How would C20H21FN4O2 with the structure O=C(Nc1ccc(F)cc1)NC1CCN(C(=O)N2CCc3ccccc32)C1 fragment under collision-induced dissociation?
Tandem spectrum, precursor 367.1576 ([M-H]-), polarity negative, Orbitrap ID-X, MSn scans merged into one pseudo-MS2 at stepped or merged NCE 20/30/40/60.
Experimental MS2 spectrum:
#m/z,Relative %
40.019,2.0
50.003,8.0
64.019,2.5
90.035,12.2
110.041,100.0
118.041,2.3
191.063,3.6
203.062,3.1
248.084,2.4
